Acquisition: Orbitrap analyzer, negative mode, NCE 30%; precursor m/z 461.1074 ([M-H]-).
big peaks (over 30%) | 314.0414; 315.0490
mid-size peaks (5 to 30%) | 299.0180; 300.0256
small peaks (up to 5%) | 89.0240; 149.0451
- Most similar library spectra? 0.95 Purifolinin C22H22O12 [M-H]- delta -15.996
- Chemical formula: C22H22O11
- Substructures: phenol, alcohol, methoxy, glycoside, benzene ring
- Which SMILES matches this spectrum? c1c(OC)c(O)c2oc(-c3ccc(O)cc3)c(OC3OC(C)C(O)C(O)C3O)c(=O)c2c1O
